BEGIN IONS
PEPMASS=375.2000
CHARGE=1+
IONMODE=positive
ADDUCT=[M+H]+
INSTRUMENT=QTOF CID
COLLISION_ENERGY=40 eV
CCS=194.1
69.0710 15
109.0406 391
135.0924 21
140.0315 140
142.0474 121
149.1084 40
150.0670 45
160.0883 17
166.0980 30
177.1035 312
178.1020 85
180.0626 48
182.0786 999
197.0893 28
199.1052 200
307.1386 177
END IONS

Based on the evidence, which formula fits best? C20H24F2N4O
Structure, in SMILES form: Cc1cc(C(=O)NC2CCN(c3c(F)cccc3F)C2)nn1C(C)C1CC1
